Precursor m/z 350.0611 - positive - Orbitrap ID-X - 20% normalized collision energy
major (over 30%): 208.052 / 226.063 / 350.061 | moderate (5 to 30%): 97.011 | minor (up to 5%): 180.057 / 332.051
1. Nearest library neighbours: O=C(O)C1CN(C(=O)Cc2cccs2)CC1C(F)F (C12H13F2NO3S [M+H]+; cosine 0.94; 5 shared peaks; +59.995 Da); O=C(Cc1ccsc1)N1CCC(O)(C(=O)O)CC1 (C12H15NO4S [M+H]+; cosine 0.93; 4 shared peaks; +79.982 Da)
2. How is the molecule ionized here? [M+H]+
3. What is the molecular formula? C17H16ClNO3S
4. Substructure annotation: carboxylic acid, amide, benzene ring, pyrrolidine, thiophene, aryl chloride
5. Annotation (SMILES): O=C(O)C1CN(C(=O)Cc2ccsc2)CC1c1ccc(Cl)cc1
